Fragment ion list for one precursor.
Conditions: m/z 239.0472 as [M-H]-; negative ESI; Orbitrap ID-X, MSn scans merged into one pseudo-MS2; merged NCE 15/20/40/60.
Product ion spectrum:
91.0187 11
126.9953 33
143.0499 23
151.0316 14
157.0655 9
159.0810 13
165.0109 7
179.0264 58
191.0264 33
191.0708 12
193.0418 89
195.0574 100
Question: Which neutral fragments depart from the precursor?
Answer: CO2 (carbon dioxide) to 195.0574; CH2O2 (formic acid (or H2O + CO)) to 193.0418
Question: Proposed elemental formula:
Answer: C12H13ClO3
Question: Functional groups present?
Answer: carboxylic acid; benzene ring; aryl chloride
Question: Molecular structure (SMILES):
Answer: O=C(O)C1(c2ccc(Cl)cc2)CCOCC1
